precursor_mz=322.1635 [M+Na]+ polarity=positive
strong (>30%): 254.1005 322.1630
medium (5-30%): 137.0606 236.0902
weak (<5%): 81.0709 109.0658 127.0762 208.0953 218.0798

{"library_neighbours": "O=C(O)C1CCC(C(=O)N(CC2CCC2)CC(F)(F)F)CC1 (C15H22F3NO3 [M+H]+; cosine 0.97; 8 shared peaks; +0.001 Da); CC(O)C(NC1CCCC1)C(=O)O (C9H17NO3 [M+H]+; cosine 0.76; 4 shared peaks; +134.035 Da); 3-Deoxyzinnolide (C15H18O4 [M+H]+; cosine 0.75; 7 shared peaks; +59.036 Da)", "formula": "C16H21N5O", "precursor_ion": "C16H21N5NaO+", "fragments": "254.1005 C11H13N5NaO+, 236.0902 C11H11N5Na+", "rdbe": "9", "smiles": "Cc1[nH]ccc1C(=O)N1CCCC(c2n[nH]c(C3CC3)n2)C1", "instrument": "Bruker timsTOF Pro 2", "collision_energy": "20 eV", "ccs": "172.4"}
